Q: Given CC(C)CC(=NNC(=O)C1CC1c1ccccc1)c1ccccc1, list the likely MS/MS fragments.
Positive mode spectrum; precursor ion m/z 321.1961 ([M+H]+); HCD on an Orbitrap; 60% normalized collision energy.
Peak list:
'104.0491': 100
'117.0695': 27
'95.0488': 26
'115.0539': 20
'91.0539': 19
'57.0696': 19
'118.0648': 10
'105.0444': 10
'145.0644': 9
'155.0600': 7
'146.0961': 6
'128.0617': 5
'105.0695': 4
'77.0382': 4
'160.1119': 4
'44.0493': 3
'132.0806': 3
'41.0384': 3
'103.0539': 2
